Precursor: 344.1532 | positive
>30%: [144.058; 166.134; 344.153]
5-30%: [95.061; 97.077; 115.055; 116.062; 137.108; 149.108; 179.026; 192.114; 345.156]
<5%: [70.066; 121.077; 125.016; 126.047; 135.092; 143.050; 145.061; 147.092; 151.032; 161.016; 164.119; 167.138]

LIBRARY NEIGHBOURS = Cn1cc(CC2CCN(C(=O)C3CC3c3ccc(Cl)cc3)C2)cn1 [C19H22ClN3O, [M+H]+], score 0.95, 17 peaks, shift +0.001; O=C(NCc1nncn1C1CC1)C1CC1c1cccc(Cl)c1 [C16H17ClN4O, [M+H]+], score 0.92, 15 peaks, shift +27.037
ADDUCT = [M+H]+
FORMULA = C19H22ClN3O
PRECURSOR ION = C19H23ClN3O+
GROUPS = amide, benzene ring, piperidine, pyrazole, aryl chloride
SMILES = Cc1cc(C2CCCN(C(=O)C3CC3c3cccc(Cl)c3)C2)n[nH]1
INSTRUMENT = Bruker timsTOF Pro 2
COLLISION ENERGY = stepped 20/40/60 eV
CCS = 190.4
